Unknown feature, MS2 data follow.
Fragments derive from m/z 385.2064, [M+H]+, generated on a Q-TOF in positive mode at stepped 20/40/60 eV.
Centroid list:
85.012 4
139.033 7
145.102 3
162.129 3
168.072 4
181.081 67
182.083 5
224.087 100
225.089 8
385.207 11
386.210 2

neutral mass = 384.1984
precursor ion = C21H29N4OS+
fragments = 224.087 C10H14N3OS+, 181.081 C9H13N2S+, 168.072 C8H12N2S+, 162.129 C11H16N+, 139.033 C6H7N2S+
formula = C21H28N4OS
rdbe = 10
groups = urea, benzene ring, pyrrolidine, thiazole
name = 3-[(4-methylphenyl)methyl]-N-{2-[2-(pyrrolidin-1-yl)-1,3-thiazol-4-yl]ethyl}azetidine-1-carboxamide
smiles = Cc1ccc(CC2CN(C(=O)NCCc3csc(N4CCCC4)n3)C2)cc1
